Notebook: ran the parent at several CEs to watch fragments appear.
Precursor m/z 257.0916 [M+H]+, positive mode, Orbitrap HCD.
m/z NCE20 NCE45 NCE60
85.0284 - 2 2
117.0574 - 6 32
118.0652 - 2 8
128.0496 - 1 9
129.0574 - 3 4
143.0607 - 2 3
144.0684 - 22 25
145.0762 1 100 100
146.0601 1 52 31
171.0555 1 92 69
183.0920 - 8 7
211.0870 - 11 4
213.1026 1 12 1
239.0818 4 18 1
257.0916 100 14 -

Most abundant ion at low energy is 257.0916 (C14H13N2O3+); at high energy it is 145.0762 (C9H9N2+).
{"formula": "C14H12N2O3", "smiles": "O=C(O)C1CC1C(=O)Nc1ccc2ncccc2c1"}
